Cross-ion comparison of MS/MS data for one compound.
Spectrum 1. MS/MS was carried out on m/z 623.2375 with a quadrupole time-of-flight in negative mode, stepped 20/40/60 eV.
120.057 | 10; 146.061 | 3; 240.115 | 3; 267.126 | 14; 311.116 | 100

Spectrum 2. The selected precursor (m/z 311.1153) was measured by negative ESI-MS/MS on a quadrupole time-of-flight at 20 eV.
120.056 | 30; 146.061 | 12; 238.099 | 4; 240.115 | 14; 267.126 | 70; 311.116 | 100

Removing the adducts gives 312.1224 from 623.2375 as [2M-H]-; 312.1226 from 311.1153 as [M-H]-.
{"formula": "C16H16N4O3", "fragments": "from the [M-H]- precursor, 267.126 C15H15N4O-; 238.099 C14H12N3O-; 146.061 C9H8NO-; 120.056 C6H6N3-", "smiles": "O=C(O)c1cccc(C(=O)N2CCN(c3cnccn3)CC2)c1"}
